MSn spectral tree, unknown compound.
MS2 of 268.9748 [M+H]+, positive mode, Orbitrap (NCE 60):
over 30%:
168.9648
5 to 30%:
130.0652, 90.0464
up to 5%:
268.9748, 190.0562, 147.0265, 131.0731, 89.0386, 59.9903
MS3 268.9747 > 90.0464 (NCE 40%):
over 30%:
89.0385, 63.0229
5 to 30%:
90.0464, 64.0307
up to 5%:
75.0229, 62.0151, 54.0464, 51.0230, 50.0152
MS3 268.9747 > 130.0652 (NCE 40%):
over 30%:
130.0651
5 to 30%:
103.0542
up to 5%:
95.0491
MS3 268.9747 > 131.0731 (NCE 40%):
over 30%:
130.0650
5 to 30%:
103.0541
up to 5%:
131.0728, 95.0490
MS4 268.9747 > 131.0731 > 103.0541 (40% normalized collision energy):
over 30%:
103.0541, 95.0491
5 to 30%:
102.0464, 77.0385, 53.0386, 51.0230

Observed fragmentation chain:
C10H10BrN2S+ -(C3H4BrN2S)-> C7H6+
Formula: C10H9BrN2S
Class: Organoheterocyclic compounds > Azoles > Thiazoles
Smiles: Nc1ncc(Cc2ccc(Br)cc2)s1
